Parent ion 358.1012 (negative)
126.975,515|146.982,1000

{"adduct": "[M-H]-", "formula": "C17H20ClF2NO3", "groups": "amide, benzene ring, aryl fluoride, aryl chloride", "smiles": "c1(Cl)cc(F)c(C(=O)NC2CC(OCC)C23CCOCC3)cc1F", "instrument": "Bruker timsTOF Pro 2", "collision_energy": "40 eV", "ccs": "183.4"}
